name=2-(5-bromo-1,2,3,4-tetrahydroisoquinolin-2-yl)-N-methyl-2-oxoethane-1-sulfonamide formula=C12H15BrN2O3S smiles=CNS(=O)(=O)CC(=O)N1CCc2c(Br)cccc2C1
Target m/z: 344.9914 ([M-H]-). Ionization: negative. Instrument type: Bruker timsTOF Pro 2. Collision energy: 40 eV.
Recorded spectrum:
108.0124 100
92.9890 55
93.9973 53
78.9192 44
78.9863 33
86.0254 11
64.9693 7
